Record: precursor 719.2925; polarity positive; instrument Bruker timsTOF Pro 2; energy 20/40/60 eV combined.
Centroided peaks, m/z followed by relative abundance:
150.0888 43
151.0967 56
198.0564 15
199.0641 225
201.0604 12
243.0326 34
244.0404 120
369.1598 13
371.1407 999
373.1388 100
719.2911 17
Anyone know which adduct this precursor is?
[2M+Na]+
Exact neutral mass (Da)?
348.1508
Which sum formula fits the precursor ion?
C36H48N4NaO6S2+
Can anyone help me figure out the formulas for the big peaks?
244.0404 C11H11NNaO2S+; 150.0888 C7H13NNaO+
Which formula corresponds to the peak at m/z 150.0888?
C7H13NNaO+
What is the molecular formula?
C18H24N2O3S
Hydrogen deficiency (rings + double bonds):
8
Which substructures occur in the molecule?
amide; benzene ring
What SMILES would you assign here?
Cc1ccc(-c2nc(CS(=O)C(C)C(=O)NC(C)(C)C)co2)cc1
